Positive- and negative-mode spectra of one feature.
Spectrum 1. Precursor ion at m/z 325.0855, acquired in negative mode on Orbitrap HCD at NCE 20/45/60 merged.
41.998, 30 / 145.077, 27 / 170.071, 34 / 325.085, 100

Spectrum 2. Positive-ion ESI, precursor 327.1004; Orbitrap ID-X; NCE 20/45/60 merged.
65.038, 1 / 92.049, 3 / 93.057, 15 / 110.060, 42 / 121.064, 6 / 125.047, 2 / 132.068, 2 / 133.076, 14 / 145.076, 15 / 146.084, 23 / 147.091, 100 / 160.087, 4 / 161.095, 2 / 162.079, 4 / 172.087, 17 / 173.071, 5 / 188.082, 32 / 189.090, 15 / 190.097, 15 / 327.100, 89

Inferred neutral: 326.0928 from 325.0855 as [M-H]-; 326.0931 from 327.1004 as [M+H]+
Molecular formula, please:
C17H15ClN4O
Which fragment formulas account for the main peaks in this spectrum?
from the [M-H]- precursor, 170.071 C10H8N3-; 145.077 C9H9N2-; 41.998 CNO-
Best-matching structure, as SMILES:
Cc1ccn2c(C(=O)NN=Cc3ccc(Cl)cc3)c(C)nc2c1
